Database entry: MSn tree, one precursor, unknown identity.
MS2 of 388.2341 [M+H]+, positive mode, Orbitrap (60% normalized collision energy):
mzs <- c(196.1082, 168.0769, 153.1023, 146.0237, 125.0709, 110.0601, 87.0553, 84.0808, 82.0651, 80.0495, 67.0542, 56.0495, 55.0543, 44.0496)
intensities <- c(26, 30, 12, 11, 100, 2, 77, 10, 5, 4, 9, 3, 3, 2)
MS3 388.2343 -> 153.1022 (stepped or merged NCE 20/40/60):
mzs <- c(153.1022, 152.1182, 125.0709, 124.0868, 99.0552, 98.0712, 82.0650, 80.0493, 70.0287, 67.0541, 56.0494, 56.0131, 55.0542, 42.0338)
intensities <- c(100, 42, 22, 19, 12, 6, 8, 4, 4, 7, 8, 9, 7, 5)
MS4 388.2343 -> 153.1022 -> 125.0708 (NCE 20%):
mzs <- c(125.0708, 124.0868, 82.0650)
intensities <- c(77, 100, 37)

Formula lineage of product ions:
C20H30N5O3+ -(C12H17N3O2)-> C8H13N2O+ -(C2H4)-> C6H9N2O+
1. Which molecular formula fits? C20H29N5O3
2. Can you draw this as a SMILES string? CC(C)(C)NC(=O)c1cccc(NC(=O)N2CCC(N3CCNC3=O)CC2)c1
